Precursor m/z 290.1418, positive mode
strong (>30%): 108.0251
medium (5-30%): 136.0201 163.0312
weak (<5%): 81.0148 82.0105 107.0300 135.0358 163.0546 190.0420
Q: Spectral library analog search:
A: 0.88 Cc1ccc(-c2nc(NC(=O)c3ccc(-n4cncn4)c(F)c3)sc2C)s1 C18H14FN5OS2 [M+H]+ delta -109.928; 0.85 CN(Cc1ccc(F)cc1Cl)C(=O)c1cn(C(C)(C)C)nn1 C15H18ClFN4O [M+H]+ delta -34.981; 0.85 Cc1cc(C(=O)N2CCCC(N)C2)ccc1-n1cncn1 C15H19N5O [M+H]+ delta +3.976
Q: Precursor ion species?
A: [M+H]+
Q: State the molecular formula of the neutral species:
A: C14H16FN5O
Q: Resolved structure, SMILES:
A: CC1CNCCN1C(=O)c1ccc(-n2cncn2)c(F)c1
Q: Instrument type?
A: Bruker timsTOF Pro 2
Q: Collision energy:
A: 60 eV
Q: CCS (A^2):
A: 198.7
